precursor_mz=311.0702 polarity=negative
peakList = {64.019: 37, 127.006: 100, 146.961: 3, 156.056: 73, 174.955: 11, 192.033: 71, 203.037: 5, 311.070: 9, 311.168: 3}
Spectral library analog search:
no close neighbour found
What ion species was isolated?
[M-H]-
Theoretical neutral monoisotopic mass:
312.0778
Which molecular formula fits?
C16H13ClN4O
Functional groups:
amide, benzene ring, pyridine, pyrazole, aryl chloride
Please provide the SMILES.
Cc1c(C(=O)Nc2ccccc2)cnn1-c1cccnc1Cl
Which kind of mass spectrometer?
Orbitrap ID-X
Which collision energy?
NCE 30
